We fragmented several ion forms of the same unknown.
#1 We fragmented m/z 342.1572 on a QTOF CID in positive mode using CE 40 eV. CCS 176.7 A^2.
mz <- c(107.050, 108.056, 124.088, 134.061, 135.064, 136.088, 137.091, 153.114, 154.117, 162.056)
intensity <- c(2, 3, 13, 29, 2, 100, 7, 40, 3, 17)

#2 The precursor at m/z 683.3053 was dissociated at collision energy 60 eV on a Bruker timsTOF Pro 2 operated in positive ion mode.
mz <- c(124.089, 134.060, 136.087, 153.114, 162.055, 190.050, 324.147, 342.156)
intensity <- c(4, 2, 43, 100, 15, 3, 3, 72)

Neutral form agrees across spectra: 341.1499 from 342.1572 as [M+H]+; 341.1490 from 683.3053 as [2M+H]+.
1. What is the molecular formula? C17H19N5O3
2. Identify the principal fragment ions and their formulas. from the [M+H]+ precursor, 162.056 C9H8NO2+, 153.114 C7H13N4+, 136.088 C7H10N3+, 134.061 C8H8NO+, 124.088 C6H10N3+
3. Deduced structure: O=C(CN1C(=O)COc2ccccc21)NCCc1nnc2n1CCC2
4. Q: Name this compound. 2-(3-oxo-3,4-dihydro-2H-1,4-benzoxazin-4-yl)-N-(2-{5H,6H,7H-pyrrolo[2,1-c][1,2,4]triazol-3-yl}ethyl)acetamide
